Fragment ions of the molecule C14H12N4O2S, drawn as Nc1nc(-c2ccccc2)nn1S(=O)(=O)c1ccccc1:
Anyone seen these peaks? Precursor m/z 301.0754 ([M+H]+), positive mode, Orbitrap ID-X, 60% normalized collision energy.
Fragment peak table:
53.038:9 57.032:11 77.038:17[C6H5+] 95.049:100 104.049:35 105.044:40 118.052:9 160.074:64[C8H8N4+]
